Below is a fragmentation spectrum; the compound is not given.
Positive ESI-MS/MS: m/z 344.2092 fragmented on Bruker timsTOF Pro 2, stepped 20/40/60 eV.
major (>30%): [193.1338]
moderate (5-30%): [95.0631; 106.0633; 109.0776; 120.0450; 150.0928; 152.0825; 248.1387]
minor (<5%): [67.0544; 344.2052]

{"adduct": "[M+H]+", "fragments": "248.1387 C13H18N3O2+, 193.1338 C11H17N2O+, 152.0825 C7H10N3O+, 150.0928 C9H12NO+, 109.0776 C6H9N2+", "formula": "C18H25N5O2", "smiles": "COc1ccccc1N1CCN(C(=O)NCc2cc(C)nn2C)CC1"}
